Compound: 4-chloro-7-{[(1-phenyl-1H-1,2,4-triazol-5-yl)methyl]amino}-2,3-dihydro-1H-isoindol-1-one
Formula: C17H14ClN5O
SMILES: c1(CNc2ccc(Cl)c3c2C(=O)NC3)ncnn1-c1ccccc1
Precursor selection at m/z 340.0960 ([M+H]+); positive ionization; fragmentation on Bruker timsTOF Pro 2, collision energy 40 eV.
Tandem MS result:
131.0608 8
142.0528 2
146.0717 26
158.0717 14
193.0164 3
195.0324 100
CCS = 176.9
